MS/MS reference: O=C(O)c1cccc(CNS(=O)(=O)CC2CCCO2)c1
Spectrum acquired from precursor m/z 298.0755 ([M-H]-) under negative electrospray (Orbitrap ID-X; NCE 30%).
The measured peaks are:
63.962 34
64.970 11
78.985 26
148.040 2
149.027 8
150.055 61
151.043 12
164.038 100
170.027 28
196.007 10
254.085 8
298.075 16
